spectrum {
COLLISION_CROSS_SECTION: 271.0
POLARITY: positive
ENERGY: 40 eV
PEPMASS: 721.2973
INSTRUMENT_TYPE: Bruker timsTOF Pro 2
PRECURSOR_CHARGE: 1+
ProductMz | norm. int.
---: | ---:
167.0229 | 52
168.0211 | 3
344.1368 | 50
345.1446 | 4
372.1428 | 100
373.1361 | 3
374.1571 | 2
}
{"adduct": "[2M+Na]+", "formula": "C19H19N5O2", "fragments": "372.1428 C19H19N5NaO2+", "smiles": "CCOc1ccc2c(c1)CN(C(=O)c1ccccc1-n1cnnn1)CC2"}
